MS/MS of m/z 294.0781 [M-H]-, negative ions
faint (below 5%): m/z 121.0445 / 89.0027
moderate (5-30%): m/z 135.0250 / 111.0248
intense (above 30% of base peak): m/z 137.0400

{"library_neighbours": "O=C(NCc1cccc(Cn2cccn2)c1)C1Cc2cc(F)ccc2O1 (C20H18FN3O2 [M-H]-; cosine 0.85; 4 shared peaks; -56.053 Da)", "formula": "C14H14FNO5", "fragments": "135.0250 C8H4FO-; 121.0445 C8H6F-; 111.0248 C6H4FO-; 89.0027 C6HO-", "smiles": "O=C(O)C1COCCN1C(=O)C1Cc2cc(F)ccc2O1", "instrument": "Bruker timsTOF Pro 2", "collision_energy": "60 eV", "ccs": "242.6"}
